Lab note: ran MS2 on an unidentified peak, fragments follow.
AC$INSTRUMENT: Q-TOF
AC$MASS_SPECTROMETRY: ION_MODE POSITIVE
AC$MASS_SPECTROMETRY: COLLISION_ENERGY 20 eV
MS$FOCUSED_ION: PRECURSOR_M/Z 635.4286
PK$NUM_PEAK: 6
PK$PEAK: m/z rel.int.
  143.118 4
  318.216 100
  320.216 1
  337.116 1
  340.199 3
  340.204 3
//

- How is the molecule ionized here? [2M+H]+
- Neutral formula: C18H27N3O2
- Groups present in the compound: amide; urea; benzene ring; pyrrolidine
- Annotated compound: 1-[3-(2-methylphenyl)propyl]-3-(1-propanoylpyrrolidin-3-yl)urea
- Canonical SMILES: CCC(=O)N1CCC(NC(=O)NCCCc2ccccc2C)C1
